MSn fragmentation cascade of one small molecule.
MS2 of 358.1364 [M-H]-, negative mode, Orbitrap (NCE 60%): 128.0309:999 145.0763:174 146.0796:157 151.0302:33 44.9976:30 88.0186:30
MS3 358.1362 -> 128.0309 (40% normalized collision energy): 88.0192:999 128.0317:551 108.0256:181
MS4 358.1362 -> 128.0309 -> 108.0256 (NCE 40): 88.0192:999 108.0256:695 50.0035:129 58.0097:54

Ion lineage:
C19H18F2N3O2- -(C13H14N2O2)-> C6H4F2N- -(FH)-> C6H3FN-
Formula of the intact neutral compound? C19H19F2N3O2. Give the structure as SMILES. Cc1ccc(N2CC(CNC(=O)Nc3c(F)cccc3F)CC2=O)cc1.
